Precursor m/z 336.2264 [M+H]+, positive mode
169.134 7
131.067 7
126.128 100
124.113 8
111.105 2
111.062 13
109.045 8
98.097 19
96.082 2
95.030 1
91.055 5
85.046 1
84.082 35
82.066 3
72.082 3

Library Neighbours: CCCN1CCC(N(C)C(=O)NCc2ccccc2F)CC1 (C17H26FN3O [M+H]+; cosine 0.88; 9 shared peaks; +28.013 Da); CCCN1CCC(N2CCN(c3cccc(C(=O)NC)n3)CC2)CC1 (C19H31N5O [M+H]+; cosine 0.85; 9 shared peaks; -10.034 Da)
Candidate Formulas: C18H32ClF2N (0.0 ppm), C16H28F3N3O (+2.0 ppm), C12H30N7O2P (-2.2 ppm), C13H30ClN7O (-2.7 ppm), C9H25F4N9 (+6.6 ppm); 15 CHNOPSFCl formulas within 10 ppm
Formula: C16H28F3N3O
Rdbe: 3
Smiles: N(C(=O)NC1CCCC(C(F)(F)F)C1)C1CCN(CCC)CC1
Instrument: Bruker timsTOF Pro 2
Collision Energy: 60 eV
Ccs: 181.3
